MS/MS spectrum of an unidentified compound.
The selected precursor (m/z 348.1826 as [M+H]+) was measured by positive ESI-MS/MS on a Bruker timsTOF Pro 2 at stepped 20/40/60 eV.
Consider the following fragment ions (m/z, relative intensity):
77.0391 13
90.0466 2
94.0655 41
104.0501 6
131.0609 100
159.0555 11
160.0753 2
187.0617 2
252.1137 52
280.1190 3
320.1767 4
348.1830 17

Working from [M+H]+: M = 348.1826 - 1.0073 = 347.1753 Da.
My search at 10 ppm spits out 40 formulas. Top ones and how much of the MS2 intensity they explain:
C17H22FN5O2 -1.2 ppm, 77%
C20H21N5O +2.1 ppm, 99%
C15H21F4N5 +5.8 ppm, 93%
Result: C20H21N5O explains the most MS/MS signal at +2.1 ppm, RDBE 13.
Annotated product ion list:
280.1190 C15H14N5O+, loss of C5H8
104.0501 C7H6N+, loss of C13H16N4O
94.0655 C6H8N+, loss of C14H14N4O
77.0391 C6H5+, loss of C14H17N5O; phenyl
Substructure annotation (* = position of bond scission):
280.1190 *N(C(=O)Cc1ccc(-n2cnnn2)cc1)c1ccccc1
94.0655 *N(*)c1ccccc1
77.0391 *c1ccccc1
Output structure O=C(Cc1ccc(-n2cnnn2)cc1)N(c1ccccc1)C1CCCC1, formula C20H21N5O.
